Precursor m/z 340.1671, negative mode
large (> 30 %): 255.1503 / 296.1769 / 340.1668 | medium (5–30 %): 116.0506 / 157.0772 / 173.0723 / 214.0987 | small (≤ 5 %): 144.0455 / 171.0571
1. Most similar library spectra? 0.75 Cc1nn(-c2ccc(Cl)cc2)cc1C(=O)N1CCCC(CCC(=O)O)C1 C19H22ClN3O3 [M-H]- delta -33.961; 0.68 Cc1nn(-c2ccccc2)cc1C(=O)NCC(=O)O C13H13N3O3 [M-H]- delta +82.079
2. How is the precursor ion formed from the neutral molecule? [M-H]-
3. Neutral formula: C19H23N3O3
4. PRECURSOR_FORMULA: C19H22N3O3-
5. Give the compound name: 1-(N-methyl-3-methyl-1-phenyl-1H-pyrazole-4-amido)cyclohexane-1-carboxylic acid
6. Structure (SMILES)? Cc1nn(-c2ccccc2)cc1C(=O)N(C)C1(C(=O)O)CCCCC1
7. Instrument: Bruker timsTOF Pro 2
8. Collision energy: 20/40/60 eV combined
9. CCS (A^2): 183.7
